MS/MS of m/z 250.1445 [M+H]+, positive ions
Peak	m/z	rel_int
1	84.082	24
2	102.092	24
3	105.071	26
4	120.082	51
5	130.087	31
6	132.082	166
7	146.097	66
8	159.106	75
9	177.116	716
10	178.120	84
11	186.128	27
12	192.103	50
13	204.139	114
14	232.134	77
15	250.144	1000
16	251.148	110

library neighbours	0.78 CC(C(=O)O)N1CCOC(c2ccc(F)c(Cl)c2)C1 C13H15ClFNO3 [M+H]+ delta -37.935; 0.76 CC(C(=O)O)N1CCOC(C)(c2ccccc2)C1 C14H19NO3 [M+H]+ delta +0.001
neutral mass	249.1365
formula	C14H19NO3
fragments	204.139 C13H18NO+, 177.116 C11H15NO+, 132.082 C9H10N+
smiles	CC1CN(C(C)C(=O)O)CC(c2ccccc2)O1
instrument	Bruker timsTOF Pro 2
collision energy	20 eV
ccs	160.7
